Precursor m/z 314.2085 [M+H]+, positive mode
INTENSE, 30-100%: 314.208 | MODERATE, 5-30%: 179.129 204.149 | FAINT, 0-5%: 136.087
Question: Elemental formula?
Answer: C16H23N7
Question: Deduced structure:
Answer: Cc1cc(N(C)C)nc(N2CCN(c3nccnc3C)CC2)n1
Question: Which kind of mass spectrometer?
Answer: Orbitrap ID-X
Question: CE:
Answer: NCE 20%
